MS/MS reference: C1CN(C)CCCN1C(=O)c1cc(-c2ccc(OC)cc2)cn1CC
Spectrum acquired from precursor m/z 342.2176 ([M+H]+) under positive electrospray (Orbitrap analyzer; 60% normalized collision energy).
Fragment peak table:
strong (>30%): 228.102 [C14H14NO2+] 185.083 [C12H11NO+] 172.076 [C11H10NO+]
medium (5-30%): 113.071 [C5H9N2O+] 200.107 [C13H14NO+] 169.088 [C12H11N+] 157.088 [C11H11N+] 183.080 [C13H11O+] 173.096 158.072
weak (<5%): 145.064 184.075 [C12H10NO+] 121.064 168.081 [C12H10N+] 213.078 [C13H11NO2+] 141.102 [C7H13N2O+]
